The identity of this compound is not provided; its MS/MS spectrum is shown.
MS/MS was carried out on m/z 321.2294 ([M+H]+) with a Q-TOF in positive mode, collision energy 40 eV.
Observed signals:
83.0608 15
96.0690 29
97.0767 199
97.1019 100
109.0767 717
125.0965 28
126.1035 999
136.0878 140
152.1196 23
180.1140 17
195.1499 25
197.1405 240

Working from [M+H]+: M = 321.2294 - 1.0073 = 320.2221 Da.
Tolerance 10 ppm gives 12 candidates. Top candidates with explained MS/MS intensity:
C10H28N10S +0.7 ppm, 94%
C14H29FN4O3 -0.8 ppm, 100%
C17H28N4O2 +2.8 ppm, 100%
C10H25FN10O +7.6 ppm, 99%
C12H26F2N8 -8.5 ppm, 94%
Coverage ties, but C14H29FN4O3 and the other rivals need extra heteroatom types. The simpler C17H28N4O2 is right (+2.8 ppm; RDBE 6).
Annotated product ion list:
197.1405 C9H17N4O+, loss of C8H12O
136.0878 C7H10N3+, loss of C10H19NO2
126.1035 C6H12N3+, loss of C11H17NO2
109.0767 C6H9N2+, loss of C11H20N2O2
97.1019 C7H13+, loss of C10H16N4O2
97.0767 C5H9N2+, loss of C12H20N2O2
Here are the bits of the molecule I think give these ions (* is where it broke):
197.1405 *NC(C)C(=O)NCCc1nccn1C
126.1035 *NCCc1nccn1C
109.0767 *CCc1nccn1C
97.1019 *CC1CCCCC1
Solution: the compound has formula C17H28N4O2 and SMILES C(=O)(NCCc1nccn1C)C(C)NC(=O)CC1CCCCC1.
